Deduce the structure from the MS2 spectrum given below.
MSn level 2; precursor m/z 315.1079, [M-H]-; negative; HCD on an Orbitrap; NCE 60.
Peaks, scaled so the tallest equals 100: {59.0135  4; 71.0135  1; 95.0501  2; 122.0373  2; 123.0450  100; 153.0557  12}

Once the [M-H]- adduct is accounted for, M = 315.1079 + 1.0073 = 316.1152 Da.
Within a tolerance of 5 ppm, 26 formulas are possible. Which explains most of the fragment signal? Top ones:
C14H20O8 -2.0 ppm, 100%
C10H16F4N4O3 -2.1 ppm, 100%
C15H21FO4S +2.3 ppm, 100%
C15H24O3S2 -4.8 ppm, 100%
Candidate C14H20O8 preferred (-2.0 ppm, RDBE 5); candidates such as C15H24O3S2 achieve the same coverage only with more heteroatom kinds.
Annotated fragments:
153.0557 C8H9O3-, loss of an anhydrohexose (C6H10O5)
123.0450 C7H7O2-, loss of C7H12O6
59.0135 C2H3O2-, loss of C12H16O6; acetate or sugar cross-ring ion
Portions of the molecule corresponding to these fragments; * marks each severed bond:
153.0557 *Oc1ccc(CCO)cc1O
123.0450 *Cc1ccc(O*)c(O)c1
Top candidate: 2-Hydroxy-4-(2-hydroxyethyl)phenyl-beta-D-glucopyranoside, C14H20O8, SMILES O1C(CO)C(O)C(O)C(O)C1Oc1ccc(CCO)cc1O
Natural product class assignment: Shikimates and Phenylpropanoids; Phenylethanoids (C6-C2)
Producer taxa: Olea europaea
